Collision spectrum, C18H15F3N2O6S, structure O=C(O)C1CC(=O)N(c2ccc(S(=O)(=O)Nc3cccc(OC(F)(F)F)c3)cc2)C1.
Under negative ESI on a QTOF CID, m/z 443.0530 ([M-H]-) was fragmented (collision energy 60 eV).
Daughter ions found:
118.0291 ... 100 = C7H4NO-
159.0694 ... 67 = C10H9NO-
84.9898 ... 52 = CF3O-
99.0091 ... 28 = C4H3O3-
343.0337 ... 27
181.9917 ... 10 = C7H4NO3S-
175.0252 ... 9
257.0396 ... 8
193.0759 ... 6
176.0319 ... 6
110.0396 ... 6
134.0254 ... 5
160.0777 ... 4
173.0510 ... 4
231.0230 ... 3 = C11H7N2O2S-
107.0367 ... 2
344.0417 ... 2
